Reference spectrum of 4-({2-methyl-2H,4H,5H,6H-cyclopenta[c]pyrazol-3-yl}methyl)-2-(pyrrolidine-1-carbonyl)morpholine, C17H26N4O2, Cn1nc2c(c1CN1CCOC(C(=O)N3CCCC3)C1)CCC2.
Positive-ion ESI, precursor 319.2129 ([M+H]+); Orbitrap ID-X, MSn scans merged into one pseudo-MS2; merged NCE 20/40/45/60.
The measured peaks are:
(135.091, 999);
(67.054, 386);
(319.213, 179);
(65.038, 77);
(41.039, 66);
(53.038, 65);
(42.034, 61);
(94.065, 57)
